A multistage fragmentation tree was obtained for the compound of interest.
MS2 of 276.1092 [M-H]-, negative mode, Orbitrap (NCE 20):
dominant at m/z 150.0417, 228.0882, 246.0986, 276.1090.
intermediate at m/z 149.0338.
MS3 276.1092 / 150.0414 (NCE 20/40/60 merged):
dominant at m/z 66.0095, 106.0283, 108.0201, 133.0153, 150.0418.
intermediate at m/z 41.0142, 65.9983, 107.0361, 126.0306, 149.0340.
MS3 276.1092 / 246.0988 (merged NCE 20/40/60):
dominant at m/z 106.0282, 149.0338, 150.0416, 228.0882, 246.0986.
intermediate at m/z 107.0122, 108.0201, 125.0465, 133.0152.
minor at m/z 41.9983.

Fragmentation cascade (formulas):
C12H14N5O3-, minus C7H10O2 gives C5H4N5O-
C12H14N5O3-, minus CH2O gives C11H12N5O2-
1. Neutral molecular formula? C12H15N5O3
2. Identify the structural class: Nucleosides, nucleotides, and analogues / Nucleoside and nucleotide analogues
3. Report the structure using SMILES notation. C1(n2cnc3c(=O)nc(N)[nH]c32)CC(O)C(CO)C1=C
4. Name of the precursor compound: Entecavir
